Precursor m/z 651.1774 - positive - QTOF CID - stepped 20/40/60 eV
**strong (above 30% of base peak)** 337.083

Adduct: [2M+Na]+
Neutral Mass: 314.0936
Formula: C13H18N2O5S
